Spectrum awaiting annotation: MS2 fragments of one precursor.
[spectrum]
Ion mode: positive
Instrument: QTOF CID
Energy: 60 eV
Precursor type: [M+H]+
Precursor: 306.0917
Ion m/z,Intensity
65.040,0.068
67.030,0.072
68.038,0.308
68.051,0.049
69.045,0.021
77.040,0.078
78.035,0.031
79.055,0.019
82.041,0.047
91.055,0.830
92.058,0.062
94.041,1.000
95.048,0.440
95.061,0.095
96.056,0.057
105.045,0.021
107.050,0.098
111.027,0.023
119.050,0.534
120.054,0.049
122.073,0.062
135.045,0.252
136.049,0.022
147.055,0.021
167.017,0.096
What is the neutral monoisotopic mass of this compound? 305.0834. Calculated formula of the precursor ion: C14H16N3O3S+. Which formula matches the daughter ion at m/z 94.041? C4H4N3+. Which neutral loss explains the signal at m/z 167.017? C6H9N3O. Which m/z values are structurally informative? 91.055 = benzyl/tropylium, 77.040 = phenyl. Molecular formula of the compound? C14H15N3O3S. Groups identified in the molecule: aniline nitrogen, sulfonamide, benzene ring, pyrazole. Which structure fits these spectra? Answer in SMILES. O=S(=O)(Nc1cnn(C2CC2)c1)c1ccc2c(c1)CCO2. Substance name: N-(1-cyclopropyl-1H-pyrazol-4-yl)-2,3-dihydro-1-benzofuran-5-sulfonamide.
